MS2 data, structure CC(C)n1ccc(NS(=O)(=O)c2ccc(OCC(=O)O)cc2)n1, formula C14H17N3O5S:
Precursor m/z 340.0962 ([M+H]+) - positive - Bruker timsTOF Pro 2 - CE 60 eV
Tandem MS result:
Intense (>30%):
77.039 [C6H5+]; 82.041 [C3H4N3+]; 83.048; 92.026; 109.029; 118.053; 141.001 [C6H5O2S+]; 145.063; 147.055; 173.059
Moderate (5-30%):
81.034; 110.071 [C5H8N3+]; 121.029 [C7H5O2+]; 131.061; 146.048; 172.051
Collision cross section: 244.6
